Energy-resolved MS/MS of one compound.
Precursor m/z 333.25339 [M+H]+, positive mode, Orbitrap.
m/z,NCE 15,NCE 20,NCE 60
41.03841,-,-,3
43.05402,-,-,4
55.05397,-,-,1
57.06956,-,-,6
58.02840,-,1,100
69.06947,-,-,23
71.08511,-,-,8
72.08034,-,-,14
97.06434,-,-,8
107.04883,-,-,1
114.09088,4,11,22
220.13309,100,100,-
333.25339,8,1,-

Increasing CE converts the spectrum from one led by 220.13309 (C13H18NO2+) to one led by 58.02840 (C2H4NO+).
Q: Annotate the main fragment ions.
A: 220.13309 C13H18NO2+, 114.09088 C6H12NO+, 72.08034 C4H10N+, 69.06947 C5H9+, 58.02840 C2H4NO+
Q: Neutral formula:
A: C20H32N2O2
Q: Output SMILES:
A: CC(C)(C)NC(=O)COc1ccc(CNC2CCCCCC2)cc1
